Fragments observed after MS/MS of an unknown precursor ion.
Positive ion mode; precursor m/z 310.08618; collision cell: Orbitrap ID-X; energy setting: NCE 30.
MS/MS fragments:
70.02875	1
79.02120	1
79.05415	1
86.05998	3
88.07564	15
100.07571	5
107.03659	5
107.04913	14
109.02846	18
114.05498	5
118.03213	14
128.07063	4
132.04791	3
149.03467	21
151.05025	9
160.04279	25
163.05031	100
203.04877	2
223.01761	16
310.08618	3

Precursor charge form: [M+H]+. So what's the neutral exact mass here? 309.0783. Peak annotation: 223.01761 C9H7N2O3S+; 160.04279 C6H10NO2S+; 149.03467 C7H5N2O2+; 109.02846 C6H5O2+; 88.07564 C4H10NO+. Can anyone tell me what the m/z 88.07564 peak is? C4H10NO+. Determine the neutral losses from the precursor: C4H9NO (morpholine) to 223.01761. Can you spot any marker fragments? 100.07571 = methylene-morpholinium. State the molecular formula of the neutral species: C13H15N3O4S. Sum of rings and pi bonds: 8. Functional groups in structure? amide; thioether; morpholine; furan. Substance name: 2-{[5-(2-methylfuran-3-yl)-1,3,4-oxadiazol-2-yl]sulfanyl}-1-(morpholin-4-yl)ethanone. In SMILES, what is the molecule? Cc1occc1-c1nnc(SCC(=O)N2CCOCC2)o1.
